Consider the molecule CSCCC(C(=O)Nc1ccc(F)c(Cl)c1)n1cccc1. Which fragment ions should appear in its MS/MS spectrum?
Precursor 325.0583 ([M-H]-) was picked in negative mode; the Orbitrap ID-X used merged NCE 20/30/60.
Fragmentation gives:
mass rel_int
46.9957 0.63
66.0345 0.23
106.0657 0.10
144.0019 0.03
169.9810 0.02
210.0122 0.06
277.0544 1.00
325.0576 0.88
